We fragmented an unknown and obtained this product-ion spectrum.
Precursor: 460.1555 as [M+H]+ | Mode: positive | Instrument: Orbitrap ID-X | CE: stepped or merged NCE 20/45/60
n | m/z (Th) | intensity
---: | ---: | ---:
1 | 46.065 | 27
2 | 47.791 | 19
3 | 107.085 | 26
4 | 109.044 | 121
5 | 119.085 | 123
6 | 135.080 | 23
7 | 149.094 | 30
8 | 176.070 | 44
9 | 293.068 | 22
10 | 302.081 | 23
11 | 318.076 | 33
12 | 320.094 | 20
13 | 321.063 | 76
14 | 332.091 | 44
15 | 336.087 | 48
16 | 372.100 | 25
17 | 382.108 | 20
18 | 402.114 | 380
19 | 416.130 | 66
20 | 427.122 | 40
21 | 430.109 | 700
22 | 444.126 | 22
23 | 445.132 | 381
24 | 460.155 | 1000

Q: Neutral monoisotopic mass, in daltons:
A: 459.1482
Q: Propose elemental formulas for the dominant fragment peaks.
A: 445.132 C26H20FNO5+, 430.109 C25H17FNO5+, 402.114 C24H17FNO4+, 321.063 C18H11NO5+, 109.044 C7H6F+
Q: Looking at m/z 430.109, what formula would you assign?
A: C25H17FNO5+
Q: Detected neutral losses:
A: CH3 (a methyl radical) to 445.132
Q: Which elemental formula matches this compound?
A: C27H22FNO5
Q: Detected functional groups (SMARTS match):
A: methoxy, benzene ring, pyridine, aryl fluoride
Q: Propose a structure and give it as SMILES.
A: COc1ccc2c(Cc3ccccc3F)c3n(c(=O)c2c1OC)CCc1cc2c(cc1-3)OCO2
Q: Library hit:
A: KRN5
